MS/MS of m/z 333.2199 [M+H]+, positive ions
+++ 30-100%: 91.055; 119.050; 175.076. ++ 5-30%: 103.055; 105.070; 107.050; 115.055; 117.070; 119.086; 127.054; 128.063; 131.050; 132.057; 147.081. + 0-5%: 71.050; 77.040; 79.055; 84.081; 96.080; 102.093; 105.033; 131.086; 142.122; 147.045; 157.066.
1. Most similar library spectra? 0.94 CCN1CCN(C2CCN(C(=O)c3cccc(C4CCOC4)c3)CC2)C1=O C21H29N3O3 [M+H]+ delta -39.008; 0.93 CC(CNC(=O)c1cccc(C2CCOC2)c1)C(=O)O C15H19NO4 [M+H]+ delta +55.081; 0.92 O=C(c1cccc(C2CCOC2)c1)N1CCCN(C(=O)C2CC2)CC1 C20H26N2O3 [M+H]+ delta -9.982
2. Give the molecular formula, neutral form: C19H28N2O3
3. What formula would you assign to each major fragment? 175.076 C11H11O2+, 147.081 C10H11O+, 128.063 C10H8+, 127.054 C10H7+, 119.050 C8H7O+, 117.070 C9H9+, 115.055 C9H7+, 91.055 C7H7+
4. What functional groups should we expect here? amide, alcohol, tertiary amine, benzene ring, pyrrolidine
5. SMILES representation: CC1C(N(C)CCO)CCN1C(=O)c1cccc(C2CCOC2)c1
6. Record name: 2-{methyl[(2R,3R)-2-methyl-1-[3-(oxolan-3-yl)benzoyl]pyrrolidin-3-yl]amino}ethan-1-ol
7. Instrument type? Bruker timsTOF Pro 2
8. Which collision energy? 60 eV
9. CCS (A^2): 179.3
